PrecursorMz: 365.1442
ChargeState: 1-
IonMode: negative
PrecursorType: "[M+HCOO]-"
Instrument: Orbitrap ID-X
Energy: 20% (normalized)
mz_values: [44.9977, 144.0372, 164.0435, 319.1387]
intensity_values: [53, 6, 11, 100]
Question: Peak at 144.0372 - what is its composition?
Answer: C5H4F2N3-
Question: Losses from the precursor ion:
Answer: CH2O2 (formic acid from the adduct) to 319.1387
Question: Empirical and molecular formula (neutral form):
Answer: C13H19F3N4O2
Question: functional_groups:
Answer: urea, pyrazole, trifluoromethyl
Question: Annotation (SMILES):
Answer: CC1(C)CC(NC(=O)Nc2cnn(CC(F)(F)F)c2)CCO1
